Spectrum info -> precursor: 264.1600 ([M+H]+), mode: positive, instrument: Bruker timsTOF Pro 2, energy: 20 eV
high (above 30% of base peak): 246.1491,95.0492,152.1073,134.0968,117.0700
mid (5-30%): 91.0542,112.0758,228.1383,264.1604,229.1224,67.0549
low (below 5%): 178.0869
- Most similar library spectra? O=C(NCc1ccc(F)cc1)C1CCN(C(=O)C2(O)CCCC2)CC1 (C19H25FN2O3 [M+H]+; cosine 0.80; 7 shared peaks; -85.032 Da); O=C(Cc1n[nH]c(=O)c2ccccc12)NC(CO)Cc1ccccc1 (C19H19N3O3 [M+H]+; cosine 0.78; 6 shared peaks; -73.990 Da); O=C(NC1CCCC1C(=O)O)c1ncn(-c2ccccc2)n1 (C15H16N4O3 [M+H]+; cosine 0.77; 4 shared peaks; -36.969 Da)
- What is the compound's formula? C15H21NO3
- Major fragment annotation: 246.1491 C15H20NO2+, 152.1073 C9H14NO+, 134.0968 C9H12N+, 117.0700 C9H9+, 95.0492 C6H7O+
- Is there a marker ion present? 91.0542 = benzyl/tropylium
- Top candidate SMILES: CC1(O)CC(C(=O)NC(CO)Cc2ccccc2)C1
